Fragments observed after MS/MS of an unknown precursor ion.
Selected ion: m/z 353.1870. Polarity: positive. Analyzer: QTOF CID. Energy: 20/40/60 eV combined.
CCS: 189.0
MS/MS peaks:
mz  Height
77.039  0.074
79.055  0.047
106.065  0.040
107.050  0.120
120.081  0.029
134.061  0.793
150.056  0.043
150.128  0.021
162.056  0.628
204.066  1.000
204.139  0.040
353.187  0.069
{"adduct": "[M+H]+", "formula": "C21H24N2O3", "smiles": "c1cccc2c1OCC(=O)N2CCC(=O)N(C)c1ccc(C(C)C)cc1"}
